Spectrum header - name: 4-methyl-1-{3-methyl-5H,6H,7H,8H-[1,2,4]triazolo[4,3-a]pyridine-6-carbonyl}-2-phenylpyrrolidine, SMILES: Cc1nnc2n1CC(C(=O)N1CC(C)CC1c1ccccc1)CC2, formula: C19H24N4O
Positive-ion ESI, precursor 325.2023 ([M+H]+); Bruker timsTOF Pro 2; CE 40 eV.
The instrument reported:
strong (>30%): 91.054 [C7H7+] 136.088 [C7H10N3+] 145.102 [C11H13+] 174.128 [C12H16N+] 325.203 [C19H25N4O+]
medium (5-30%): 105.070 [C8H9+] 110.072 [C5H8N3+] 117.070 [C9H9+] 130.078 [C10H10+] 143.086 [C11H11+] 152.083 [C7H10N3O+] 164.082 [C8H10N3O+] 216.138 [C14H18NO+]
weak (<5%): 82.065 [C5H8N+] 84.045 [C4H6NO+] 84.081 [C5H10N+] 129.070 [C10H9+] 157.101 162.128 [C11H16N+]
CCS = 178.7
